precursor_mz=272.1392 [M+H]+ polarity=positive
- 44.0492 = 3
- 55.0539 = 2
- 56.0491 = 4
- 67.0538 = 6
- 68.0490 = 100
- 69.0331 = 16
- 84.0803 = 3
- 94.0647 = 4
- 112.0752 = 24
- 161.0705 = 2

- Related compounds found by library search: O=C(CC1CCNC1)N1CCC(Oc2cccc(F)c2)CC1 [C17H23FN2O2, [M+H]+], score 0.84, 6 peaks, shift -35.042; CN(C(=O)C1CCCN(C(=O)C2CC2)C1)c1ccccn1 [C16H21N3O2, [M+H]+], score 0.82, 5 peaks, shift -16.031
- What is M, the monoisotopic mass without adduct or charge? 271.1321
- Which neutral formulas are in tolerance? C15H17N3O2 (-0.6 ppm), C12H21ClF3N (+1.7 ppm), C10H20F3N3S (-4.0 ppm), C9H23Cl2N5 (-4.2 ppm), C12H18FN3O3 (-4.8 ppm); 10 CHNOPSFCl formulas within 5 ppm
- Determine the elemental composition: C15H17N3O2
- Peak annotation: 112.0752 C6H10NO+; 94.0647 C6H8N+; 84.0803 C5H10N+; 69.0331 C4H5O+; 68.0490 C4H6N+; 67.0538 C5H7+; 56.0491 C3H6N+
- Top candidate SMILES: O=C(CC1CCNC1)Nc1cccc(-c2cnco2)c1
- Instrument: Orbitrap ID-X
- Which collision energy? NCE 60
